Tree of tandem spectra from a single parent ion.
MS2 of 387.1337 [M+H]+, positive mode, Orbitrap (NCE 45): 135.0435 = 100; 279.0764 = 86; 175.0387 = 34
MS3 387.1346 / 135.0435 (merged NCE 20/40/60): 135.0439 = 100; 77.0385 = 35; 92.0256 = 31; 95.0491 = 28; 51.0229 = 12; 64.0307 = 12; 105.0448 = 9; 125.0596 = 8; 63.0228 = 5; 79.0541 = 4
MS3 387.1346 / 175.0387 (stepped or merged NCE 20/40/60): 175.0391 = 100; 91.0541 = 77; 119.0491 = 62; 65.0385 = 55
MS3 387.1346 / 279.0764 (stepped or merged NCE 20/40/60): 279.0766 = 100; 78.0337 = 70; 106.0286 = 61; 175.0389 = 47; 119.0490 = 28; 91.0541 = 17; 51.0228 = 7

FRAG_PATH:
C23H19N2O4+, minus C15H12N2O2 gives C8H7O2+
C23H19N2O4+, minus C7H8O gives C16H11N2O3+
Formula	C23H18N2O4
Class	Organic oxygen compounds > Organooxygen compounds
Smiles	COc1ccc(C(=O)c2oc3cc(NC(=O)c4ccncc4)ccc3c2C)cc1
